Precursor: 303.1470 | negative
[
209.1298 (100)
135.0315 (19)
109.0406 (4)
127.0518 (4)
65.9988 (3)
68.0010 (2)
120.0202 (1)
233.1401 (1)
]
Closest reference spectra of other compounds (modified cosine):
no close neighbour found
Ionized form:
[M-H]-
Formula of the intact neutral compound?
C15H20N4O3
For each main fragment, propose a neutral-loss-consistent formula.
209.1298 C11H17N2O2-, 135.0315 C5H3N4O-, 127.0518 C5H7N2O2-, 109.0406 C5H5N2O-
Double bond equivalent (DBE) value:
8
Structural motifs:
pyrimidine
Enter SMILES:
CCC(OC1CCCCC1)c1nc(-c2cc(O)ncn2)no1
Instrument:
Bruker timsTOF Pro 2
Collision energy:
40 eV
Collision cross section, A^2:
185.2
